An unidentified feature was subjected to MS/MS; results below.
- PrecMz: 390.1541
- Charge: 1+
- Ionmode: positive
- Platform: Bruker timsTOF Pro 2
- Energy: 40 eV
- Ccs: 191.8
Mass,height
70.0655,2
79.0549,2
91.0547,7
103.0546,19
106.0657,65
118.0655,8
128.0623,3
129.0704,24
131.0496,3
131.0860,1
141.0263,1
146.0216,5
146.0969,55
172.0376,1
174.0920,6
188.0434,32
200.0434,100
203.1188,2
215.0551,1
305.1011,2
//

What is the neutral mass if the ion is [M+H]+? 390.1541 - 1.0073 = 389.1468 Da.
formula_candidates=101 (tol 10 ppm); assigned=C19H18F3N5O; error=+1.2 ppm; rdbe=12
Observed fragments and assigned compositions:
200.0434 C8H5F3N3+, loss of C11H14N2O
188.0434 C7H5F3N3+, loss of C12H14N2O
146.0969 C10H12N+, loss of C9H7F3N4O
106.0657 C7H8N+, loss of C12H11F3N4O
103.0546 C8H7+, loss of C11H12F3N5O
Here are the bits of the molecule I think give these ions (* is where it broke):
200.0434 *Cc1nnc2ccc(C(F)(F)F)cn12
188.0434 *c1nnc2ccc(C(F)(F)F)cn12
106.0657 *NC(*)c1ccccc1
Taken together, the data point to O=C(NC1CC1)C(NCc1nnc2ccc(C(F)(F)F)cn12)c1ccccc1 (C19H18F3N5O).
